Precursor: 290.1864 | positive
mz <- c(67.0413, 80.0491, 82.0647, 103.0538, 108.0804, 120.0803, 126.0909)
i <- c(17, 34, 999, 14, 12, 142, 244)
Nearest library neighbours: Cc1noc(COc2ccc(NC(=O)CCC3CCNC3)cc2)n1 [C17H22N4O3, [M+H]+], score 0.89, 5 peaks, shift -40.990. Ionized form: [M+H]+. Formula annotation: C16H23N3O2. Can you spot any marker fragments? 120.0803 = phenylalanine immonium. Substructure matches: amide, secondary amine, benzene ring, pyrrolidine. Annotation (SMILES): NC(=O)C(Cc1ccccc1)NC(=O)CCC1CCNC1. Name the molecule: 3-phenyl-2-[3-(pyrrolidin-3-yl)propanamido]propanamide. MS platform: Orbitrap ID-X. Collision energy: 60% (normalized).
